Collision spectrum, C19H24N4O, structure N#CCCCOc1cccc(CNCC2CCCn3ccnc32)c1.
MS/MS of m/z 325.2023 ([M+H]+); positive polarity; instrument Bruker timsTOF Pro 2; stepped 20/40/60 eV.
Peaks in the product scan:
        mz norm. int.
    81.045         10
   118.066         10
   123.092         70
   133.054         12
   146.061         14
   159.068          7
   174.092         24
   325.203        100
Ion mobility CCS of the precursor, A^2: 174.1
